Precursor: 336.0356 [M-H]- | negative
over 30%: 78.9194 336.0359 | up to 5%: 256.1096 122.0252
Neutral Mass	337.0426
Formula	C14H16BrN3O2
Diagnostic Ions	78.9194 = bromide
Rdbe	8
Groups	amide; piperidine; furan; imidazole; aryl bromide
Smiles	Cc1oc(Br)cc1C(=O)N1CCCCC1c1ncc[nH]1
Instrument	Bruker timsTOF Pro 2
Collision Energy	20 eV
Ccs	169.6
